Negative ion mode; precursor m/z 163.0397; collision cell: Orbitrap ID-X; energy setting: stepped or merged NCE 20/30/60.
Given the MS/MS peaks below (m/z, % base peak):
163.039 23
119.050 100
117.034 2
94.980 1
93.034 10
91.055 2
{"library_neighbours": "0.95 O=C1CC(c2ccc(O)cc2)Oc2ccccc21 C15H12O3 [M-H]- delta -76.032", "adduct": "[M-H]-", "candidate_formulas": "C7H10F2S (-0.9 ppm), C9H8O3 (-2.2 ppm), C4H9ClN4O (+3.0 ppm)", "formula": "C9H8O3", "precursor_ion": "C9H7O3-", "fragments": "119.050 C8H7O-, 93.034 C6H5O-", "neutral_losses": "CO2 (carbon dioxide) to 119.050", "class": "Phenylpropanoids and polyketides > Cinnamic acids and derivatives > Hydroxycinnamic acids and derivatives", "groups": "carboxylic acid, phenol, benzene ring", "name": "p-coumaric acid", "smiles": "O=C(O)C=Cc1ccc(O)cc1", "reported_from": "Olea europaea, Vitis vinifera and 294 more"}
